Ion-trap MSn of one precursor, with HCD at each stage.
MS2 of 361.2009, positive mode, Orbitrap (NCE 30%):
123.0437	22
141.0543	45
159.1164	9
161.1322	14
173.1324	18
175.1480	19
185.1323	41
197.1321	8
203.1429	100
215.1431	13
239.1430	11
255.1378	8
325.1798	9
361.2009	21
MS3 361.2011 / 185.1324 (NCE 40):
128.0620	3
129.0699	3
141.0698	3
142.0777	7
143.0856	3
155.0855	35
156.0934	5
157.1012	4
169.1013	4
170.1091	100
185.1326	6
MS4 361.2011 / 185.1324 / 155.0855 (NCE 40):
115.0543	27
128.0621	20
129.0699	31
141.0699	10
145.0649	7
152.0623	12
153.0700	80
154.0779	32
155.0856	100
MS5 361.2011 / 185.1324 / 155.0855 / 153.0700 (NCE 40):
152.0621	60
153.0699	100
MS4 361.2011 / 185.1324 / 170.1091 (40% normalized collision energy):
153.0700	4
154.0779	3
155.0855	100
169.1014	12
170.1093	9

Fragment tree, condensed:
C21H29O5+, minus C7H12O5 gives C14H17+, minus C2H6 gives C12H11+, minus H2 gives C12H9+
C21H29O5+, minus C7H12O5 gives C14H17+, minus CH3 gives C13H14+
{"adduct": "[M+H]+", "formula": "C21H28O5", "smiles": "CC1CC(=O)C2=C(O1)OC1(C)CCC3C(C)(C)C4OC4C(=O)C3(C)C1C2"}
